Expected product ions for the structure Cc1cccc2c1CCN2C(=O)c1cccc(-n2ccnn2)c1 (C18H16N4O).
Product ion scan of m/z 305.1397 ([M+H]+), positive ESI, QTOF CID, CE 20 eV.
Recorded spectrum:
High, 30-100% | 305.1404 [C18H17N4O+] 277.1343 144.0449 [C9H6NO+]
Mid, 5-30% | 236.1065 [C16H14NO+] 235.0992 [C14H11N4+] 182.0604 116.0500 [C8H6N+]
Low, 0-5% | 160.0764 [C10H10NO+]
